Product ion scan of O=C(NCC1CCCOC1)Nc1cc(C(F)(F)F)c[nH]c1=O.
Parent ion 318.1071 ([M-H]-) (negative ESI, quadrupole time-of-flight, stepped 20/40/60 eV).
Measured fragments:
m/z 107.006 (rel. 2); 135.000 (rel. 4); 157.022 (rel. 40) C6H3F2N2O-; 177.028 (rel. 100) C6H4F3N2O-; 183.001 (rel. 12) C7HF2N2O2-; 203.008 (rel. 99) C7H2F3N2O2-; 318.108 (rel. 4) C13H15F3N3O3-
CCS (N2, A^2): 170.1
